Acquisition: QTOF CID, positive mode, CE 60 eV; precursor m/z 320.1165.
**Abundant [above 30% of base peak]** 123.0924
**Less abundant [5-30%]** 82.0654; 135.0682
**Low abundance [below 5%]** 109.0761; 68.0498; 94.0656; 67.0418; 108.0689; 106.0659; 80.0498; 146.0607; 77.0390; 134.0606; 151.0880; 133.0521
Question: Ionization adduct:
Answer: [M+H]+
Question: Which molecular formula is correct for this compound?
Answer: C16H18ClN3O2
Question: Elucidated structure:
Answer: Cc1nn(C)c(C)c1CC(=O)Nc1cc(Cl)cc2c1OCC2
